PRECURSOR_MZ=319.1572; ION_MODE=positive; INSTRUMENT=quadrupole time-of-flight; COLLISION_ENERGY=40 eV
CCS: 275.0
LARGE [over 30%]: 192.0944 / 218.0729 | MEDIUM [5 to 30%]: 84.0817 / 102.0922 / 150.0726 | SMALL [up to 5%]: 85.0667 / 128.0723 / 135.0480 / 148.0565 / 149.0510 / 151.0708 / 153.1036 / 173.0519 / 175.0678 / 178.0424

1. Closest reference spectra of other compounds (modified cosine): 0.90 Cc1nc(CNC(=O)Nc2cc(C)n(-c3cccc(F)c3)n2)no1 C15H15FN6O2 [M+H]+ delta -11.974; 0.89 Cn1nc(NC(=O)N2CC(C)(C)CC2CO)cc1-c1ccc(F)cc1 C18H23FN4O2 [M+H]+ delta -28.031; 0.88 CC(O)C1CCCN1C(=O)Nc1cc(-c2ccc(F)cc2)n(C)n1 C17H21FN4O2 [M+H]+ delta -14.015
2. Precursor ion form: [M+H]+
3. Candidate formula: C16H19FN4O2
4. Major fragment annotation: 218.0729 C11H9FN3O+, 192.0944 C10H11FN3+, 175.0678 C10H8FN2+, 102.0922 C5H12NO+, 85.0667 C5H9O+, 84.0817 C5H10N+
5. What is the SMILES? Cn1nc(NC(=O)N2CCCC2CO)cc1-c1ccc(F)cc1
